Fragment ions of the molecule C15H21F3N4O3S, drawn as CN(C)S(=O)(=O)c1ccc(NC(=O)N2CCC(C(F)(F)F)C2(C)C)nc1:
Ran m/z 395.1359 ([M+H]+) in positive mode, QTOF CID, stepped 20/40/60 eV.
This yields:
| m/z | rel. int. | ion |
|---|---|---|
| 94.054 | 25 |  |
| 109.044 | 28 |  |
| 111.059 | 54 |  |
| 120.032 | 32 | C6H4N2O+ |
| 121.040 | 32 | C6H5N2O+ |
| 128.088 | 56 | C7H11FN+ |
| 131.067 | 24 | C7H9F2+ |
| 132.063 | 73 | C6H8F2N+ |
| 137.036 | 24 |  |
| 148.094 | 22 | C7H12F2N+ |
| 152.069 | 597 | C6H9F3N+ |
| 159.023 | 33 |  |
| 168.100 | 120 | C7H13F3N+ |
| 185.002 | 57 |  |
| 194.079 | 20 | C8H11F3NO+ |
| 202.065 | 124 |  |
| 228.045 | 446 |  |
| 395.138 | 999 | C15H22F3N4O3S+ |
CCS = 192.6
